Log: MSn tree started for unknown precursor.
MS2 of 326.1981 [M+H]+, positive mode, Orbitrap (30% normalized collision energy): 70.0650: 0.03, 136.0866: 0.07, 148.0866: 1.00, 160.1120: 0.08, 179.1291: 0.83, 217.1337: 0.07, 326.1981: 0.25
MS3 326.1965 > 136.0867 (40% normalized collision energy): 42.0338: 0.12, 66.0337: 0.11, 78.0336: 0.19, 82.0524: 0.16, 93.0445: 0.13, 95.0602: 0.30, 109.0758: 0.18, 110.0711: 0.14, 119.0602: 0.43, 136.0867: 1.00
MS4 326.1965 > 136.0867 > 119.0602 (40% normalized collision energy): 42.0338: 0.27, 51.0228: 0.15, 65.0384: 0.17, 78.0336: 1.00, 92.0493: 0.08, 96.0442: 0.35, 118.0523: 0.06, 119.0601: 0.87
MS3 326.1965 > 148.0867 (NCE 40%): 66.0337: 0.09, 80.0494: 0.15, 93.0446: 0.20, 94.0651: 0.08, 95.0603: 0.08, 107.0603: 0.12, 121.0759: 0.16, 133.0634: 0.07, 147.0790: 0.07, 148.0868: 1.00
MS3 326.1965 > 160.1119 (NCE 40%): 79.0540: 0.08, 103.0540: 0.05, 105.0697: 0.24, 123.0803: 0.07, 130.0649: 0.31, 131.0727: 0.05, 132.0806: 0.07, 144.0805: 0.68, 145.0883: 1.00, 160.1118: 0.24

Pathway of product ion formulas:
C18H24N5O+ -(C11H14N2O)-> C7H10N3+ -(H3N)-> C7H7N2+
C18H24N5O+ -(C10H14N2O)-> C8H10N3+
Formula: C18H23N5O
Smiles: c1cc(N2CC(N(C)C(=O)Nc3cc(C)cc(C)c3)C2)nnc1C
